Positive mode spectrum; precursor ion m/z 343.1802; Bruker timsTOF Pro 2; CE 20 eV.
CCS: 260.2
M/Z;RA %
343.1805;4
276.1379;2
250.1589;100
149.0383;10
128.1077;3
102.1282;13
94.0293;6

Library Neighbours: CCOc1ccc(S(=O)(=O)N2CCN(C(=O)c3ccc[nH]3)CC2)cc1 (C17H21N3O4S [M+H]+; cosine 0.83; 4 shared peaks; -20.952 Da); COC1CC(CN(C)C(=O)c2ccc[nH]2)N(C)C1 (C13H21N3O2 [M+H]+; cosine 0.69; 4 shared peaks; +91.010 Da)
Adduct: [M+H]+
Formula: C15H26N4O3S
Fragments: 250.1589 C10H24N3O2S+, 102.1282 C6H16N+, 94.0293 C5H4NO+
Smiles: CCCN(CCC)S(=O)(=O)N1CCN(C(=O)c2ccc[nH]2)CC1
